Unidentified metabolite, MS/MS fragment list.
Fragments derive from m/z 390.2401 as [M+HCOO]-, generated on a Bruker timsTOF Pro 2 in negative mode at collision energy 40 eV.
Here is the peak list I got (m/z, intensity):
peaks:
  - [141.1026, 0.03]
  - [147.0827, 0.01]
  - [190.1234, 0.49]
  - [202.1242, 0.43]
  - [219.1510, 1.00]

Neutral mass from [M+HCOO]-: 390.2401 - 44.9982 = 345.2419 Da.
Accurate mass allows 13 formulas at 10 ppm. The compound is C20H31N3O2 (+0.8 ppm, 7 rings plus double bonds).
Fragment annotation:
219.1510 C13H19N2O-, loss of C8H13NO3
202.1242 C13H16NO-, loss of C8H16N2O3
190.1234 C12H16NO-, loss of C9H16N2O3
Annotated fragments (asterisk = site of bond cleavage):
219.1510 *NCCC(=O)NC(C)c1ccc(CC)cc1
202.1242 *CCC(=O)NC(C)c1ccc(CC)cc1
190.1234 *CC(=O)NC(C)c1ccc(CC)cc1
The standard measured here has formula C20H31N3O2 and structure CCc1ccc(C(C)NC(=O)CCNC(=O)NC2CCCCC2)cc1.
